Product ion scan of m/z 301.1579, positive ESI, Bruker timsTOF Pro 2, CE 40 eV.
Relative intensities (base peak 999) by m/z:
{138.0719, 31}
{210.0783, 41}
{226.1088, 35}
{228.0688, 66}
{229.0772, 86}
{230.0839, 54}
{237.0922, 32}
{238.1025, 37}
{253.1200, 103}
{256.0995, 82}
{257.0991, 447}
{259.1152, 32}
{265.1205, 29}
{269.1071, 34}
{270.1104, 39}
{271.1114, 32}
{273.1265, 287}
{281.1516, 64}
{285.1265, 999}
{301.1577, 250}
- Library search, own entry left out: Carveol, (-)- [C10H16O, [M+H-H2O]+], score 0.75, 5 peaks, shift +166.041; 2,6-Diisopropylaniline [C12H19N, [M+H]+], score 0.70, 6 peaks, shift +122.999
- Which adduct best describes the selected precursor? [M+H]+
- what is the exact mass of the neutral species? 300.1499
- What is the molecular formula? C15H17FN6
- Annotate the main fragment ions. 285.1265 C14H14FN6+, 273.1265 C13H14FN6+, 256.0995 C13H11FN5+, 253.1200 C13H13N6+, 229.0772 C11H8FN5+
- Losses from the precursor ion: C2H4 (ethylene) to 273.1265; C2H7N (dimethylamine or ethylamine) to 256.0995
- Degrees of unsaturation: 10
- Give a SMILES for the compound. CCn1cnc2c(Nc3cc(F)cc(N(C)C)c3)ncnc21
